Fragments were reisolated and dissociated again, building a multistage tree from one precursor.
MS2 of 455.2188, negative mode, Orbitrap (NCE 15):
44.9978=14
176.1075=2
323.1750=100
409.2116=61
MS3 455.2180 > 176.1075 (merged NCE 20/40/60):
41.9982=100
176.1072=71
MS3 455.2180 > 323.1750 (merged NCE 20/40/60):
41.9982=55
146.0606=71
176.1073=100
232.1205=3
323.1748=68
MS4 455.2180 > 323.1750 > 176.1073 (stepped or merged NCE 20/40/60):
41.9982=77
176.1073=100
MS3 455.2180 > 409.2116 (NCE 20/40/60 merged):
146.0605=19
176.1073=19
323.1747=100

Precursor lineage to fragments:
C25H31N2O6- -(C14H17NO5)-> C11H14NO-
C25H31N2O6- -(C5H8O4)-> C20H23N2O2- -(C9H9NO)-> C11H14NO-
C25H31N2O6- -(CH2O2)-> C24H29N2O4-
Q: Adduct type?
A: [M+HCOO]-
Q: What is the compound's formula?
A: C24H30N2O4
Q: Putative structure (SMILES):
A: C(C)(C)(C)c1ccc(C(=O)NC(Cc2ccccc2)C(=O)NCCC(=O)OC)cc1
